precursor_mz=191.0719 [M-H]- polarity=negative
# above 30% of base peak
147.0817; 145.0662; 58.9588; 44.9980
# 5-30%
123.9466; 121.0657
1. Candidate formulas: C11H12O3 (+2.8 ppm), C8H13FO4 (-3.2 ppm), C9H14F2S (+3.9 ppm)
2. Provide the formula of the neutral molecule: C11H12O3
3. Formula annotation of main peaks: 147.0817 C10H11O-; 145.0662 C10H9O-; 121.0657 C8H9O-; 44.9980 CHO2-
4. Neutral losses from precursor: CO2 (carbon dioxide) to 147.0817, CH2O2 (formic acid (or H2O + CO)) to 145.0662
5. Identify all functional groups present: carboxylic acid, benzene ring
6. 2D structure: Cc1cc2c(cc1C)C(C(=O)O)CO2
7. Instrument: Orbitrap ID-X
8. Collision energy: NCE 60
